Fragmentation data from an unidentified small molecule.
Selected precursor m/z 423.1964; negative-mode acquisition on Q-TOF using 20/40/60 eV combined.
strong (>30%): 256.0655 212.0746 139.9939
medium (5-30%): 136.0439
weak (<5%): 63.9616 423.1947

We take [M-H]-, so the intact neutral weighs 423.1964 + 1.0073 = 424.2037 Da.
Mass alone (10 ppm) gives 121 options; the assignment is C21H32N2O5S, error +1.1 ppm, RDBE 7.
My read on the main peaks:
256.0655 C11H14NO4S-, loss of C10H17NO
212.0746 C10H14NO2S-, loss of C11H17NO3
139.9939 C6H4O2S-, loss of C15H27N2O3
136.0439 C4H10NO2S-, loss of C17H21NO3
Substructures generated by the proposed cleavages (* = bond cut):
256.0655 *OC(=O)c1ccc(S(=O)(=O)N(CC)CC)cc1
212.0746 *c1ccc(S(=O)(=O)N(CC)CC)cc1
139.9939 *c1ccc(S(*)(=O)=O)cc1
136.0439 *S(=O)(=O)N(CC)CC
These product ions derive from CC1CCCC(NC(=O)COC(=O)c2ccc(S(=O)(=O)N(CC)CC)cc2)C1C, molecular formula C21H32N2O5S.
